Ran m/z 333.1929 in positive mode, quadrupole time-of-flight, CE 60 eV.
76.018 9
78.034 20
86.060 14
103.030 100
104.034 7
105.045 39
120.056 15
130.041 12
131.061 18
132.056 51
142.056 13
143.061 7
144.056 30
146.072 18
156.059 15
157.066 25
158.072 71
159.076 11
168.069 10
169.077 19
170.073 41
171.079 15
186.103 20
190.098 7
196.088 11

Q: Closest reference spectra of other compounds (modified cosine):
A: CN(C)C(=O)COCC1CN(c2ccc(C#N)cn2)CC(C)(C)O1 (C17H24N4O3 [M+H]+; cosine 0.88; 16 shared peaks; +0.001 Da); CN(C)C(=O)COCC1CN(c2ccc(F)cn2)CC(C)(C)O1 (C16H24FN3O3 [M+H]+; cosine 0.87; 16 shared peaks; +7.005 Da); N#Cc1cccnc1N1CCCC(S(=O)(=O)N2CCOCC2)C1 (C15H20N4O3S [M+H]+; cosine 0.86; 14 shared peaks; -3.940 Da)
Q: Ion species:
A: [M+H]+
Q: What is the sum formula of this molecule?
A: C17H24N4O3
Q: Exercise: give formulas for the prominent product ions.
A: 170.073 C10H8N3+; 158.072 C9H8N3+; 132.056 C7H6N3+; 105.045 C6H5N2+; 103.030 C6H3N2+
Q: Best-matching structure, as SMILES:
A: CN(C)C(=O)COCC1CN(c2ncccc2C#N)CC(C)(C)O1
Q: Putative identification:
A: 2-{[4-(3-cyanopyridin-2-yl)-6,6-dimethylmorpholin-2-yl]methoxy}-N,N-dimethylacetamide
